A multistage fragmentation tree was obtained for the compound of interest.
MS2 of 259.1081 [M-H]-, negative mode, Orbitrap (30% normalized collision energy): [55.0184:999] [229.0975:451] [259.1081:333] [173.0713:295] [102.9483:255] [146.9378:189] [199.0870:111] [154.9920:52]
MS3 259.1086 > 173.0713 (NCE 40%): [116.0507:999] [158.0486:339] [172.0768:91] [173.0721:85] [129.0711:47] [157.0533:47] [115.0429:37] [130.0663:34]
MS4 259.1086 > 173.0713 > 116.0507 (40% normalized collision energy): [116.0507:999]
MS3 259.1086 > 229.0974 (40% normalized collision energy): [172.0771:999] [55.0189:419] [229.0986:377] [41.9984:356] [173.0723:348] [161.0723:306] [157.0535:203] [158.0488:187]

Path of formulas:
C14H15N2O3- -(C4H6O2)-> C10H9N2O- -(C2H3NO)-> C8H6N-
C14H15N2O3- -(CH2O)-> C13H13N2O2-
MolecularFormula:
C14H16N2O3
Elucidated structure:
CN1Cc2c(NC(=O)C3(C)COC3)cccc2C1=O
